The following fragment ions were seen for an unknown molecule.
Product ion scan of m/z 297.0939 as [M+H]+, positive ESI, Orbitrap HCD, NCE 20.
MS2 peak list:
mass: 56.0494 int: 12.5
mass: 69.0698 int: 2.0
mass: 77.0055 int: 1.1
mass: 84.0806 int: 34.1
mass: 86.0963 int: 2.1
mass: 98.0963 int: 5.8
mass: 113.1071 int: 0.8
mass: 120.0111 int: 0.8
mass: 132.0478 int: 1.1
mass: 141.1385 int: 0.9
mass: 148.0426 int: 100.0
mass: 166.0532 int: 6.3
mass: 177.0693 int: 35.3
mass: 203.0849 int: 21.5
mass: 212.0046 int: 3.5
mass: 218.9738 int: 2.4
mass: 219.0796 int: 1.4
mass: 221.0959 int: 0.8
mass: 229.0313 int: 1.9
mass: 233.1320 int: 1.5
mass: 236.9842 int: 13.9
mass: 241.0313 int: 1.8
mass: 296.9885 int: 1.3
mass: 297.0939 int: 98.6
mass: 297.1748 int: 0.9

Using [M+H]+, the arithmetic 297.0939 - 1.0073 gives 296.0866 Da for M.
Accurate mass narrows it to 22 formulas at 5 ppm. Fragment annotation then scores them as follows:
C8H14F2N6O2S -0.3 ppm, 93%
C10H20N2O4S2 +0.6 ppm, 93%
C9H18FN4O2PS -2.0 ppm, 90%
C16H10F2N4 -2.5 ppm, 42%
C11H13FN6OS +3.6 ppm, 47%
Parsimony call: C10H20N2O4S2 (+0.6 ppm, RDBE 2) beats C8H14F2N6O2S, which covers the fragments equally but needs more heteroatom kinds.
Identify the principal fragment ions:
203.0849 C8H15N2O2S+, loss of C2H6O2S
177.0693 C6H13N2O2S+, loss of C4H8O2S
148.0426 C5H10NO2S+, loss of C5H11NO2S
84.0806 C5H10N+, loss of C5H11NO4S2; tetrahydropyridinium (piperidine type)
56.0494 C3H6N+, loss of C7H15NO4S2
Candidate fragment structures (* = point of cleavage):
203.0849 *C1CN(S(=O)(=O)N2CCCCC2)C1
84.0806 *N1CCCCC1
56.0494 *C1CN(*)C1
The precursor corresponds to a C10H20N2O4S2 species with structure C1CCCCN1S(=O)(=O)N1CC(S(=O)(=O)CC)C1.
